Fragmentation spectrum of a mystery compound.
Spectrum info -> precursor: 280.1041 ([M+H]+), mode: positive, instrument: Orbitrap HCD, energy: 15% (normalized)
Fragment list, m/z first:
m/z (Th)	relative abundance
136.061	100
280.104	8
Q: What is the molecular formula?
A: C11H13N5O4
Q: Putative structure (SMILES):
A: C=C1OC(CO)(n2cnc3c(N)ncnc32)C(O)C1O
Q: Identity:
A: decoyinine
